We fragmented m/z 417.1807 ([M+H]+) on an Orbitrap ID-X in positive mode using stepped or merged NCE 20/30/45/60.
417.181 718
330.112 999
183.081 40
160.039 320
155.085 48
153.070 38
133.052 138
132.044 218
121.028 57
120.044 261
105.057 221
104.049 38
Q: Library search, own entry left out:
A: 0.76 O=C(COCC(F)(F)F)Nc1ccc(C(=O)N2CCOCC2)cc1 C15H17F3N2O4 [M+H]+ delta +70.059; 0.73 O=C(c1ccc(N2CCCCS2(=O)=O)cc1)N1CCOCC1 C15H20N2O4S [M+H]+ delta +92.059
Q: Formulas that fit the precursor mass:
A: C25H24N2O4 (-0.4 ppm), C21H28F3O3P (+1.5 ppm), C19H38Cl2OS2 (-1.7 ppm); 74 CHNOPSFCl formulas within 5 ppm
Q: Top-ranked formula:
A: C25H24N2O4
Q: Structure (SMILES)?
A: O=C(COc1ccc(-c2ccccc2)cc1)Nc1ccc(C(=O)N2CCOCC2)cc1
